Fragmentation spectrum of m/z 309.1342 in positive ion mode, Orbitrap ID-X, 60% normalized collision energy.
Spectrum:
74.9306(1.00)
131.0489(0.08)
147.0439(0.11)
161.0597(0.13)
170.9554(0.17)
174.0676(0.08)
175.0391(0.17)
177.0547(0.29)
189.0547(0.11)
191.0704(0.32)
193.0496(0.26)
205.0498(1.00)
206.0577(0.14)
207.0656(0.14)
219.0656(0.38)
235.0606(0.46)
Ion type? [M+H]+. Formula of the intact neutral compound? C16H20O6. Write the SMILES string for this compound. COc1cc2oc(=O)ccc2c(OC)c1CC(O)C(C)(C)O. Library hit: Toddalolactone.
